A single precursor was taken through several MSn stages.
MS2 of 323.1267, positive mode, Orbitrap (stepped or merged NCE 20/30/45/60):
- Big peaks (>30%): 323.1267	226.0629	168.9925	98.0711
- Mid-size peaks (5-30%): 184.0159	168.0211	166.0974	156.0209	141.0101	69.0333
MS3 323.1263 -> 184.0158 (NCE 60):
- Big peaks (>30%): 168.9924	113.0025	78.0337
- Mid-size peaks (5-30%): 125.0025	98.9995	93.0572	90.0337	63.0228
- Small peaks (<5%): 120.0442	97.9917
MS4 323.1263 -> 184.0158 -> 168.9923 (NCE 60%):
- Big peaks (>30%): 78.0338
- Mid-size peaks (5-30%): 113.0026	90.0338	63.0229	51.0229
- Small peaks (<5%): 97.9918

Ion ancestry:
C15H20ClN4O2+ -(C7H13N3)-> C8H7ClNO2+ -(CH3)-> C7H4ClNO2+
{"adduct": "[M+H]+", "formula": "C15H19ClN4O2", "smiles": "COc1ccc(Cl)cc1NC(=O)C(C)Cn1nc(C)nc1C"}
